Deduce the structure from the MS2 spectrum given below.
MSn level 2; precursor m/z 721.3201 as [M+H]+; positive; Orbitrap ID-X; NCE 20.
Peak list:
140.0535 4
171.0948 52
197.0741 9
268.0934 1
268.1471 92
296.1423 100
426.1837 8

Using [M+H]+, the arithmetic 721.3201 - 1.0073 gives 720.3128 Da for M.
Got 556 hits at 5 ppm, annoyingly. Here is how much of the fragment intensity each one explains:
C31H47F3N6O8S 0.0 ppm, 100%
C37H48N6O5S2 +0.1 ppm, 100%
C35H42F2N10O3S -0.3 ppm, 100%
Tie-break: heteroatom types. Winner C37H48N6O5S2 (+0.1 ppm, RDBE 17); runner-up C31H47F3N6O8S needs more element kinds.
Formulas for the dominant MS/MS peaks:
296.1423 C14H22N3O2S+, loss of C23H27N3O3S
268.1471 C13H22N3OS+, loss of C24H27N3O4S
197.0741 C9H13N2OS+, loss of C28H36N4O4S
171.0948 C8H15N2S+, loss of C29H34N4O5S
140.0535 C7H10NS+, loss of C30H39N5O5S
Fragment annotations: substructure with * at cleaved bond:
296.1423 *C(=O)C(NC(=O)N(C)Cc1csc(C(C)C)n1)C(C)C
268.1471 *C(NC(=O)N(C)Cc1csc(C(C)C)n1)C(C)C
197.0741 *C(=O)N(C)Cc1csc(C(C)C)n1
171.0948 *N(C)Cc1csc(C(C)C)n1
The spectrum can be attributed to ritonavir, C37H48N6O5S2, CC(C)c1nc(CN(C)C(=O)NC(C(=O)NC(Cc2ccccc2)CC(O)C(Cc2ccccc2)NC(=O)OCc2cncs2)C(C)C)cs1.
